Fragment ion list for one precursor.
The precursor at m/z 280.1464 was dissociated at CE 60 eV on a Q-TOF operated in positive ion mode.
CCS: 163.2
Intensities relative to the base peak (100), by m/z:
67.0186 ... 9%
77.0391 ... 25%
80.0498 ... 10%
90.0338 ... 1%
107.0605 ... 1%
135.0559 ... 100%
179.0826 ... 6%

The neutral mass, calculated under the [M+H]+ assumption, is 280.1464 - 1.0073 = 279.1391 Da.
Considering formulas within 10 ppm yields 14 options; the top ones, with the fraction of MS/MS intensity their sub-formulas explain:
C16H22ClNO +0.5 ppm, 96%
C15H22NO2P +1.1 ppm, 96%
C14H18FN3O2 +2.9 ppm, 100%
C14H21N3OS -5.1 ppm, 96%
C17H17N3O +7.0 ppm, 96%
Second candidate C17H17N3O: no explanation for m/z 179.0826. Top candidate C14H18FN3O2: C9H11N2O2+.
Given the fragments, C14H18FN3O2 is the most plausible formula (+2.9 ppm; RDBE 7).
Identify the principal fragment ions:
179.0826 C9H11N2O2+, loss of C5H8FN
80.0498 C5H6N+, loss of C9H13FN2O2
Annotation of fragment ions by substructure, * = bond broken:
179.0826 *C(=O)c1n[nH]c2c1CC(C)OC2C
80.0498 *C1=CCCN(*)C1
Hence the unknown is CC1Cc2c(C(=O)N3CCC=C(F)C3)n[nH]c2C(C)O1, corresponding to C14H18FN3O2.
